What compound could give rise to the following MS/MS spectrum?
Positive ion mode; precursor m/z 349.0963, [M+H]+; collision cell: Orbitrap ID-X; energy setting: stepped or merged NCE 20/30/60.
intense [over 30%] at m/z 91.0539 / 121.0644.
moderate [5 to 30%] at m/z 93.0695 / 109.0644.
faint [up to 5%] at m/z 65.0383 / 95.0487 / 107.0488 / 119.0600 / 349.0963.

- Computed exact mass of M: 348.0892
- Major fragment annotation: 121.0644 C8H9O+; 109.0644 C7H9O+; 91.0539 C7H7+
- Which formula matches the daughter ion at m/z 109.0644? C7H9O+
- Chemical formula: C15H16N4O4S
- Which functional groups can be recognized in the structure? sulfone, methoxy, benzene ring, pyrazole, pyrimidine
- Candidate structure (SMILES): COc1ccccc1Cn1cnc2c(c(S(C)(=O)=O)nn2C)c1=O
